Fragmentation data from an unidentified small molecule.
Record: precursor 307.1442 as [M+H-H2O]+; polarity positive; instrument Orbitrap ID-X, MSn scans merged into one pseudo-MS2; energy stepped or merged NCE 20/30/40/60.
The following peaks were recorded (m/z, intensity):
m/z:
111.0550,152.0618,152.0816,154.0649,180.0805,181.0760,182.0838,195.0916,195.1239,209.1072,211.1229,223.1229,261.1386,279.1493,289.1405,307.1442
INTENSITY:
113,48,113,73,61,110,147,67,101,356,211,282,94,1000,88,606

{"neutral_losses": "CO (carbon monoxide) to 279.1493", "formula": "C19H20N2O3", "smiles": "CCn1c2ccccc2c2cc(NC(=O)CCCC(=O)O)ccc21", "name": "5-[(9-ethyl-9H-carbazol-3-yl)amino]-5-oxopentanoic acid"}
